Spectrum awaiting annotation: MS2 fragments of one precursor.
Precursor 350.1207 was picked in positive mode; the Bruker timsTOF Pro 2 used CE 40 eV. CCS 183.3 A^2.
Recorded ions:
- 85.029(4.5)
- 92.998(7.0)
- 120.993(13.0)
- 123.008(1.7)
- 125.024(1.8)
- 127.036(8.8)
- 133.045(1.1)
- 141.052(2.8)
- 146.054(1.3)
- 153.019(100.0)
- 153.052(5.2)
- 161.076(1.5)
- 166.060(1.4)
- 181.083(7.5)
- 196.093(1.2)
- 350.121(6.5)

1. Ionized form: [M+H]+
2. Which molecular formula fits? C18H17F2NO4
3. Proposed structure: COC(=O)c1coc(C(=O)N2CCC(c3ccc(F)c(F)c3)CC2)c1
